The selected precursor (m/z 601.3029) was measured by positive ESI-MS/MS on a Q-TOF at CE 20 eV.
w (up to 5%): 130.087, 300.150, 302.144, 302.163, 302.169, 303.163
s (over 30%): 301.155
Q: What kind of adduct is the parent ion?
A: [2M+H]+
Q: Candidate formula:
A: C17H20N2O3
Q: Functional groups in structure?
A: carboxylic acid; amide; benzene ring; indole; pyrrolidine
Q: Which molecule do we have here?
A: 1-[3-(1H-indol-5-yl)propanoyl]-3-methylpyrrolidine-3-carboxylic acid
Q: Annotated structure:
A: CC1(C(=O)O)CCN(C(=O)CCc2ccc3[nH]ccc3c2)C1
